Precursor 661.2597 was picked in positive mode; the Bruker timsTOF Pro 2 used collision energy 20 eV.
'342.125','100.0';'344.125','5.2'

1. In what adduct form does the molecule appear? [2M+Na]+
2. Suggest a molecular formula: C16H21N3O2S
3. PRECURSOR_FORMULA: C32H42N6NaO4S2+
